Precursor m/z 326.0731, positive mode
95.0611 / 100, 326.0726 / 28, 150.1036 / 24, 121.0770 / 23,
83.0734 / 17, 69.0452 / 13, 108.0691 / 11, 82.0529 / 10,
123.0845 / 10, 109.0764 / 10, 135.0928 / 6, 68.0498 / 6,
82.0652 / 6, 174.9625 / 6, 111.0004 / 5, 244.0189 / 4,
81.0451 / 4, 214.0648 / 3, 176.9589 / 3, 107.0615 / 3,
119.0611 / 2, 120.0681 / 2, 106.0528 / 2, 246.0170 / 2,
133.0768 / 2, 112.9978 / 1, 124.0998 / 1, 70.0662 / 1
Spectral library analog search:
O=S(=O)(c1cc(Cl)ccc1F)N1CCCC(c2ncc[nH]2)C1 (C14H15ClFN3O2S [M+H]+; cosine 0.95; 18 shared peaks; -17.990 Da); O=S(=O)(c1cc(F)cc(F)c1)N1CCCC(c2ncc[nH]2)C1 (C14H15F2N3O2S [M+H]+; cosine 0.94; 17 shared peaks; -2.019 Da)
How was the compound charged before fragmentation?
[M+H]+
Which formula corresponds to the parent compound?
C14H16ClN3O2S
Library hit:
1-(2-chlorobenzenesulfonyl)-3-(1H-imidazol-2-yl)piperidine
Give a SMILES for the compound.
O=S(=O)(c1ccccc1Cl)N1CCCC(c2ncc[nH]2)C1
MS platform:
Bruker timsTOF Pro 2
Which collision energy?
40 eV
CCS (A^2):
166.6
